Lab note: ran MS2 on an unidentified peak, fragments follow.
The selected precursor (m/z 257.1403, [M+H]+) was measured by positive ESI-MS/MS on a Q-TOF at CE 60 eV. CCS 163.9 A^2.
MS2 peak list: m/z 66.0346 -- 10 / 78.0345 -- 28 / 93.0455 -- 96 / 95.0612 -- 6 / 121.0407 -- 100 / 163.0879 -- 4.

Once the [M+H]+ adduct is accounted for, M = 257.1403 - 1.0073 = 256.1330 Da.
14 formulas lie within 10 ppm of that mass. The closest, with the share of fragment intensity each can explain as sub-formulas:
C11H17FN4O2 -2.1 ppm, 100%
C14H16N4O +2.4 ppm, 100%
C12H21N2O2P -4.1 ppm, 100%
Parsimony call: C14H16N4O (+2.4 ppm, RDBE 9) beats C11H17FN4O2, which covers the fragments equally but needs more heteroatom kinds.
Major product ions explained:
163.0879 C9H11N2O+, loss of C5H6N2
121.0407 C6H5N2O+, loss of C8H12N2
95.0612 C5H7N2+, loss of C9H10N2O
93.0455 C5H5N2+, loss of C9H12N2O
78.0345 C5H4N+, loss of C9H13N3O
Substructures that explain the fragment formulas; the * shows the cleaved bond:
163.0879 *C(=O)c1ccc(NC(C)C)nc1
121.0407 *C(=O)Nc1ccccn1
95.0612 *Nc1ccccn1
93.0455 *Nc1ccccn1
Our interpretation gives 6-[(propan-2-yl)amino]-N-(pyridin-2-yl)pyridine-3-carboxamide (C14H16N4O): CC(C)Nc1ccc(C(=O)Nc2ccccn2)cn1
